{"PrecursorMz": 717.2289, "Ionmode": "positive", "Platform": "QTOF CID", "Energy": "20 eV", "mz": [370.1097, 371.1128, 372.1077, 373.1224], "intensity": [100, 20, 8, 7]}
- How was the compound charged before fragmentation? [2M+Na]+
- Assigned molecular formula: C18H21NO4S
- Precursor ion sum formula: C36H42N2NaO8S2+
